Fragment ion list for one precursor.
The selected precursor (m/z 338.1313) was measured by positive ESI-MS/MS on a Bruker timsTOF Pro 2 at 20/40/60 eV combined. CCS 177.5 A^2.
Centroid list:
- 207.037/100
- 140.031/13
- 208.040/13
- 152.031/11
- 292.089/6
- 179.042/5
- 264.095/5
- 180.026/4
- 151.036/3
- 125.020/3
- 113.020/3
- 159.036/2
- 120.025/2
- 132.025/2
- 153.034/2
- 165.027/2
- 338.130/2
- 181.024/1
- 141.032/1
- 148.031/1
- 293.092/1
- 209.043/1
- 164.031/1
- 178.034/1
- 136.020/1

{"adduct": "[M+H]+", "neutral_mass": "337.1238", "precursor_ion": "C16H18F2N3O3+", "fragments": "292.089 C14H12F2N3O2+; 264.095 C13H12F2N3O+; 207.037 C10H5F2N2O+; 179.042 C9H5F2N2+", "neutral_losses": "C2H6O (ethanol) to 292.089, C3H6O2 (C3H6O2 (methyl acetate or propionic acid)) to 264.095", "formula": "C16H17F2N3O3", "rdbe": "9", "groups": "ester, amide, benzene ring, pyrazole, aryl fluoride", "smiles": "CCOC(=O)C(C)N(C)C(=O)c1cnn(-c2ccc(F)cc2F)c1"}
